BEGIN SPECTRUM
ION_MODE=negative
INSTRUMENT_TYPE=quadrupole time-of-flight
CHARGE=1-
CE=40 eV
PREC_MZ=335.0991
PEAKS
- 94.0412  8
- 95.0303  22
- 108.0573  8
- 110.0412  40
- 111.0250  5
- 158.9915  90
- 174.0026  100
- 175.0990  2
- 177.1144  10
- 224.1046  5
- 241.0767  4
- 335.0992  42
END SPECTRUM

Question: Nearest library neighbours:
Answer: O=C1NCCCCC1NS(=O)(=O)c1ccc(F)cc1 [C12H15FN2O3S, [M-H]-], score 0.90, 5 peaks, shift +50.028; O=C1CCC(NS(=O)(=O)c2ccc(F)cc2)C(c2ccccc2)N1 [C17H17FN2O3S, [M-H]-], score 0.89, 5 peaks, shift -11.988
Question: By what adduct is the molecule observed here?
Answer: [M-H]-
Question: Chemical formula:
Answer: C15H17FN4O2S
Question: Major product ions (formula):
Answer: 241.0767 C9H13N4O2S-; 177.1144 C9H13N4-; 174.0026 C6H5FNO2S-; 95.0303 C6H4F-; 94.0412 C4H4N3-
Question: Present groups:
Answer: sulfonamide, benzene ring, piperidine, aryl fluoride
Question: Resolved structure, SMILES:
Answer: O=S(=O)(NC1CCCN(c2cnccn2)C1)c1cccc(F)c1
Question: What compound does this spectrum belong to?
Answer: 3-fluoro-N-[1-(pyrazin-2-yl)piperidin-3-yl]benzene-1-sulfonamide
